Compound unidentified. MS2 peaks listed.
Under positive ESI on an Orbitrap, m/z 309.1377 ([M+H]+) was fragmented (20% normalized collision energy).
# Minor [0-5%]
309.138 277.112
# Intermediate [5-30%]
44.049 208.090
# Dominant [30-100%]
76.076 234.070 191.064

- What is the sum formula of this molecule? C14H20N4O2S
- Output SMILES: COCCNC(=O)NCCc1ccc(-c2cnn(C)c2)s1
- Identity: 3-(2-methoxyethyl)-1-{2-[5-(1-methyl-1H-pyrazol-4-yl)thiophen-2-yl]ethyl}urea
